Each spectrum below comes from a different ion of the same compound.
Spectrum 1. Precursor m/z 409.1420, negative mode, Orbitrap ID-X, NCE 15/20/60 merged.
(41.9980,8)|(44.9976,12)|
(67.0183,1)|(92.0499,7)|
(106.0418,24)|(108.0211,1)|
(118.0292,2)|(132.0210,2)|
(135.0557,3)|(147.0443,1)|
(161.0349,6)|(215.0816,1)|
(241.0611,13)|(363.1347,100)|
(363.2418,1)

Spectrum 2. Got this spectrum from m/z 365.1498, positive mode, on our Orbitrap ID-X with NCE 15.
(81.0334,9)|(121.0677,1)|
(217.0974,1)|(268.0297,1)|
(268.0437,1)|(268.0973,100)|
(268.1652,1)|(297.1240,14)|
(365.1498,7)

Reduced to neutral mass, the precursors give 364.1438 from 409.1420 as [M+HCOO]-, 364.1425 from 365.1498 as [M+H]+.
FORMULA	C21H20N2O4
FRAGMENTS	from the [M+H]+ precursor, 297.1240 C17H17N2O3+, 268.0973 C16H14NO3+, 81.0334 C5H5O+
SMILES	COc1ccc(CC(=O)Nc2cccc(C(=O)NCc3ccco3)c2)cc1
